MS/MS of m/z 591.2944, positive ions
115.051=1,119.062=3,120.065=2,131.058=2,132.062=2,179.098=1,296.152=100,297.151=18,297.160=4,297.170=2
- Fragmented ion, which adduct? [2M+H]+
- Which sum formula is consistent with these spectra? C16H17N5O
- Any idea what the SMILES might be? CN(C)C(=O)c1ccnc(NCc2cnc3ccccn23)c1
- Which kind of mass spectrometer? Bruker timsTOF Pro 2
- Which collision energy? 40 eV
- Collision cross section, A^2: 230.4
